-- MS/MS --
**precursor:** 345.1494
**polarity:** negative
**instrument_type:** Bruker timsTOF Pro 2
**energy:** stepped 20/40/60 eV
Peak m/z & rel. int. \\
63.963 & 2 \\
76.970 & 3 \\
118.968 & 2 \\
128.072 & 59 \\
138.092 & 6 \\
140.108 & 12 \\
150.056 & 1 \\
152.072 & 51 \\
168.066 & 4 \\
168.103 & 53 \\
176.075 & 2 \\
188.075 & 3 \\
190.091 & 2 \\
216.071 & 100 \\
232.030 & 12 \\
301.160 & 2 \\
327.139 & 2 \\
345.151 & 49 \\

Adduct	[M-H]-
Formula	C15H26N2O5S
Smiles	O=C(CS(=O)(=O)NC1CCC(C)CC1)N1CCCCC1C(=O)O
